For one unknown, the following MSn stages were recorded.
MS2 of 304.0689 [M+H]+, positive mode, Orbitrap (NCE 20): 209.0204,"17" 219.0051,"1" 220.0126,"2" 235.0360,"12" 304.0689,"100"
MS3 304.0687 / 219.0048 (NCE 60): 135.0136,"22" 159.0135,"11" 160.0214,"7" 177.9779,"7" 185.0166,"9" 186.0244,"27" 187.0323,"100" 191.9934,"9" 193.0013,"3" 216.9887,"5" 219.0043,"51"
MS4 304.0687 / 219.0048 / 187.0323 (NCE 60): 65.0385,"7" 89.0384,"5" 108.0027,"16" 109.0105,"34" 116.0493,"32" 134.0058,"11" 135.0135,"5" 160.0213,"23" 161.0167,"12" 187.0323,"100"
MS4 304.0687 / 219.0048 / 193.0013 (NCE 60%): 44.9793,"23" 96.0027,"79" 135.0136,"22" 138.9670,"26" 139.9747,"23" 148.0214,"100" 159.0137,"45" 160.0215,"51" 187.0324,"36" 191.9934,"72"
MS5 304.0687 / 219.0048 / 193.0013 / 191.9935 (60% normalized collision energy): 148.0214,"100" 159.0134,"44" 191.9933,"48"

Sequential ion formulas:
C13H14N5S2+, minus C3H7N3 gives C10H7N2S2+, minus S gives C10H7N2S+
C13H14N5S2+, minus C3H7N3 gives C10H7N2S2+, minus CN gives C9H7NS2+, minus H gives C9H6NS2+
Formula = C13H13N5S2
Smiles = CSc1cccc2sc(N3CC(n4nccn4)C3)nc12
